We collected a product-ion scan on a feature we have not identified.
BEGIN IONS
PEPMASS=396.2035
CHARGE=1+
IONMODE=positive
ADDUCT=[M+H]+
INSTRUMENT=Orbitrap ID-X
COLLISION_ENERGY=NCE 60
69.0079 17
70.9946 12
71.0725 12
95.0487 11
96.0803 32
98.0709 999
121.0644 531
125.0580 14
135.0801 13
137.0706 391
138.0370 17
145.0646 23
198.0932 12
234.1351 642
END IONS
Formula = C21H25N5O3
Smiles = CCCc1cc(=O)nc(-n2nc(C)cc2NC(=O)CCc2ccc(OC)cc2)[nH]1
